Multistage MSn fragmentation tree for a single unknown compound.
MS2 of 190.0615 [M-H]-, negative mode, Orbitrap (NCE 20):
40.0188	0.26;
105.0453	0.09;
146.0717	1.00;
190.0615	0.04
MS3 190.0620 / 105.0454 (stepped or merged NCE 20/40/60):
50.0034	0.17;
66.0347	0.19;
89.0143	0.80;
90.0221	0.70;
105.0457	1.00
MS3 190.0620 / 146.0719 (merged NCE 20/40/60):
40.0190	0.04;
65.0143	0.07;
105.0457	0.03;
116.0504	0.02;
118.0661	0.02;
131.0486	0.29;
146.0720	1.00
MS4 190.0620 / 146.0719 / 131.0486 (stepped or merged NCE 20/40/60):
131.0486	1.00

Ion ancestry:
C9H8N3O2-, minus CO2 gives C8H8N3-, minus CH3 gives C7H5N3-
Neutral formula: C9H9N3O2. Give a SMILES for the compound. Cn1cccc1-c1cc(C(=O)O)[nH]n1.
